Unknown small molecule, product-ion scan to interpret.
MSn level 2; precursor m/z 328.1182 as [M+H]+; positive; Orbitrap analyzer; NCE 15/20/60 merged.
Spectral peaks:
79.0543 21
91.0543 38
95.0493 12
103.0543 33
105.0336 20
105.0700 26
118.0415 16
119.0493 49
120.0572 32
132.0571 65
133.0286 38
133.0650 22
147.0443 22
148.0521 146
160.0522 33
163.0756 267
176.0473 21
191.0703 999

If [M+H]+ is correct, the neutral compound is 328.1182 - 1.0073 = 327.1109 Da.
A 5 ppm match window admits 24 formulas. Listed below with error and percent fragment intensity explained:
C18H17NO5 +0.8 ppm, 100%
C11H17N7O3S -1.3 ppm, 100%
C15H18FNO6 -2.7 ppm, 100%
C13H18ClN5O3 +3.4 ppm, 100%
Tied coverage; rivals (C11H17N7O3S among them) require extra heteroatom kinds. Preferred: C18H17NO5, +0.8 ppm, RDBE 11.
Subformula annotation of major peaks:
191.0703 C11H11O3+, loss of C7H7NO2
163.0756 C10H11O2+, loss of C8H7NO3
148.0521 C9H8O2+, loss of C9H10NO3
132.0571 C9H8O+, loss of C9H10NO4
119.0493 C8H7O+, loss of C10H11NO4
Rough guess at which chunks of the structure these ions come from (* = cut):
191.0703 *C(=O)C=Cc1ccc(OC)c(OC)c1
163.0756 *C=Cc1ccc(OC)c(OC)c1
Class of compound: Phenylpropanoids and polyketides > Cinnamic acids and derivatives > Cinnamic acid amides
Verdict: tranilast, formula C18H17NO5, SMILES COc1ccc(C=CC(=O)Nc2ccccc2C(=O)O)cc1OC.
